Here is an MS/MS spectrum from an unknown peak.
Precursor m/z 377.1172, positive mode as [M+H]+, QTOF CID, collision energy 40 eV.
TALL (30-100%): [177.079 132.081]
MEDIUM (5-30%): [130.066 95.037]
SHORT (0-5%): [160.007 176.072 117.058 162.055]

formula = C18H20N2O5S
smiles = CC(C)Oc1ccc(S(=O)(=O)N2CCC(C(=O)O)c3ccccc32)cn1
